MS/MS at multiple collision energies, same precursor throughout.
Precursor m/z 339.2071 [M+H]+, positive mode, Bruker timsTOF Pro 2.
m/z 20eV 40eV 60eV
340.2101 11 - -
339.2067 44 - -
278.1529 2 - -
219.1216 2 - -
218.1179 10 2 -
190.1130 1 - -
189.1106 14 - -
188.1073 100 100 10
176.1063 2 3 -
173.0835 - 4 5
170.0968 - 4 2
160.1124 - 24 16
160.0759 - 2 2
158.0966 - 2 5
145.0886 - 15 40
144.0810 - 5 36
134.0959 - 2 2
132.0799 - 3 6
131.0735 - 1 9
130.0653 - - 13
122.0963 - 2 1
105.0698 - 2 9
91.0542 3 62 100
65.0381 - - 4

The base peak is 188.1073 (C12H14NO+) when the collision energy is low and 91.0542 (C7H7+) when it is high.
{"formula": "C21H26N2O2", "smiles": "Cc1cc(C)cc(NC(=O)CC2CN(Cc3ccccc3)CCO2)c1"}
